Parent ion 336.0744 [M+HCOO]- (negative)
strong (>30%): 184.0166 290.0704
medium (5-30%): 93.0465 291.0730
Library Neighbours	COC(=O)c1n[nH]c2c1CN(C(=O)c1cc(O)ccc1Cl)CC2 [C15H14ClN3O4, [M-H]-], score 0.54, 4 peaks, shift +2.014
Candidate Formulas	C7H11ClFN9O (+1.0 ppm), C14H14ClN3O2 (-4.3 ppm), C12H15F2NO3S (+7.3 ppm); 40 CHNOPSFCl formulas within 10 ppm
Formula	C14H14ClN3O2
Neutral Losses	CH2O2 (formic acid from the adduct) to 290.0704
Smiles	COc1cc(Cl)ccc1C(=O)N1CCc2nc[nH]c2C1
Name	5-(4-CHLORO-2-METHOXYBENZOYL)-4,5,6,7-TETRAHYDRO-1H-IMIDAZO[4,5-C]PYRIDINE
Instrument	Bruker timsTOF Pro 2
Collision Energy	stepped 20/40/60 eV
